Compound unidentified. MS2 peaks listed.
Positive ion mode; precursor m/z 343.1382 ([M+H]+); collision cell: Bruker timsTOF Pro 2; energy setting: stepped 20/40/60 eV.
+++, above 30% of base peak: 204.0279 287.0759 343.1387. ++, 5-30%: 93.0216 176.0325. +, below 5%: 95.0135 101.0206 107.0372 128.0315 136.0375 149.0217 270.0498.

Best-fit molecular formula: C15H17F3N4O2
Predicted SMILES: CC(C)Cn1cc(NC(=O)c2ccc(OCC(F)(F)F)nc2)cn1
Identified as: N-[1-(2-methylpropyl)-1H-pyrazol-4-yl]-6-(2,2,2-trifluoroethoxy)pyridine-3-carboxamide
